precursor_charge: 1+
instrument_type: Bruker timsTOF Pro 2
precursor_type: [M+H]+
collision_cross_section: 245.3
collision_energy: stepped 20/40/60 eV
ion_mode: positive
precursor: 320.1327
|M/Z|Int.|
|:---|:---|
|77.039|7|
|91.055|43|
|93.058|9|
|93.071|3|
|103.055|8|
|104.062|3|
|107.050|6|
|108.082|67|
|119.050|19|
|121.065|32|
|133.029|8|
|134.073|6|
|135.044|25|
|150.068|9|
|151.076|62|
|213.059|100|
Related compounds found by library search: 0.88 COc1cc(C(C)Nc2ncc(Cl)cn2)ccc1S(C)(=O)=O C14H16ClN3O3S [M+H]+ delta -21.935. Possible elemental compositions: C12H16F3N5O2 (-0.6 ppm), C17H21NO3S (+3.8 ppm), C11H21ClF3N3O2 (-6.3 ppm), C10H24ClFN3O3P (+8.3 ppm), C9H20ClF2N5O3 (+9.9 ppm); 40 CHNOPSFCl formulas within 10 ppm. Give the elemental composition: C17H21NO3S. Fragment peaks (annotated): 213.059 C10H13O3S+; 134.073 C9H10O+; 108.082 C7H10N+; 107.050 C7H7O+; 103.055 C8H7+; 93.058 C6H7N+; 91.055 C7H7+; 77.039 C6H5+. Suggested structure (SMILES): COc1cc(C(C)Nc2cccc(C)c2)ccc1S(C)(=O)=O. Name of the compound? N-[1-(4-methanesulfonyl-3-methoxyphenyl)ethyl]-3-methylaniline.
